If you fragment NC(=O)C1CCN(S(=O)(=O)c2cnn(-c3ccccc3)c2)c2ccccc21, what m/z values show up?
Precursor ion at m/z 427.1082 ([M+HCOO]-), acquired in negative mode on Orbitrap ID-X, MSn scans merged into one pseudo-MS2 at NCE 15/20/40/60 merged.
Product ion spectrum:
- high: 44.9977, 92.0506 [C6H6N-], 116.0506 [C8H6N-], 141.0458 [C9H5N2-], 143.0614 [C9H7N2-], 207.0229 [C9H7N2O2S-], 381.1023 [C19H17N4O3S-]
- mid: 41.9982 [CNO-], 65.0144 [C3HN2-], 206.0149 [C9H6N2O2S-]
- low: 50.0035 [C3N-], 63.9623 [O2S-], 64.0066 [C3N2-]
